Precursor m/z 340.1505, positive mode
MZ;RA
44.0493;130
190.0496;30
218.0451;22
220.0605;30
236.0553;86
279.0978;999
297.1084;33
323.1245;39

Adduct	[M+H]+
Candidate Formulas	C15H21N3O6 (+0.6 ppm), C15H27ClFNO2S (-0.8 ppm), C9H22FN9S2 (+2.5 ppm), C10H22ClN7O4 (+3.1 ppm), C10H21F4N3O5 (+4.4 ppm); 25 CHNOPSFCl formulas within 5 ppm
Formula	C15H21N3O6
Neutral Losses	H3N (ammonia) to 323.1245
Class	Benzene and substituted derivatives / Benzoic acids and derivatives
Smiles	O=C(NCCO)c1cc(C(=O)NCCO)cc(C(=O)NCCO)c1
Name	LM 22A4
Instrument	Orbitrap ID-X
Collision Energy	NCE 30
